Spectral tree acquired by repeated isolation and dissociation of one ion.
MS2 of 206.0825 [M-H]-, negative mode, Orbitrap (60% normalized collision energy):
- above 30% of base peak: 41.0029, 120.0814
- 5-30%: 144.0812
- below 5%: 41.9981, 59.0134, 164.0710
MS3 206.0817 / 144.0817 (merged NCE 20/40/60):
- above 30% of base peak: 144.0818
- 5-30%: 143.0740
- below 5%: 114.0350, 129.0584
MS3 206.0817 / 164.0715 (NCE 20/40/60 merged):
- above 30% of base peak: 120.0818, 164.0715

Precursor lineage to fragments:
C11H12NO3-, minus CH2O3 gives C10H10N-
C11H12NO3-, minus C2H2O gives C9H10NO2-
1. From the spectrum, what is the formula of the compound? C11H13NO3
2. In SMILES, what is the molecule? CC(=O)Nc1c(C)cc(C)cc1C(=O)O
